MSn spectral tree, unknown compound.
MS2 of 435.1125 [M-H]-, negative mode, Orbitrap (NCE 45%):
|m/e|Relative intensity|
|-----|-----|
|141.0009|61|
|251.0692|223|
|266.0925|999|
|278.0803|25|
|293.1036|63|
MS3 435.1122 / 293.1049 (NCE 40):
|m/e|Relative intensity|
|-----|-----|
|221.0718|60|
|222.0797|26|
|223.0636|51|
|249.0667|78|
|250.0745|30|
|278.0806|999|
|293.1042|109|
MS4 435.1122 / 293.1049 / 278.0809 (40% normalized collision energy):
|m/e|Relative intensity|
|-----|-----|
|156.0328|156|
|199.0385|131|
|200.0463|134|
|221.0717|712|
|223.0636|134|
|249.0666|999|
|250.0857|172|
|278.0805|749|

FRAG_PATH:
C22H19N4O4S-, minus C6H6O2S gives C16H13N4O2-, minus CH3 gives C15H10N4O2-
Composition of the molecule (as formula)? C22H20N4O4S
Top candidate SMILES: COc1ccc(-c2cc3nc4c(c(=O)n3[nH]2)CN(S(=O)(=O)c2ccccc2)CC4)cc1
